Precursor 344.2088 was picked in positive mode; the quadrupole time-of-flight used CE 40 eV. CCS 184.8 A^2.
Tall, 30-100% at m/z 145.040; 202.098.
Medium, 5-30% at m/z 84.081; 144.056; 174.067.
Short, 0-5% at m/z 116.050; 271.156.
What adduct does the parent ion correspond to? [M+H]+. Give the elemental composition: C18H25N5O2. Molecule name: N-{3-[2-(dimethylcarbamoyl)pyrrolidin-1-yl]propyl}-1H-indazole-3-carboxamide. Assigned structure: CN(C)C(=O)C1CCCN1CCCNC(=O)c1n[nH]c2ccccc12.
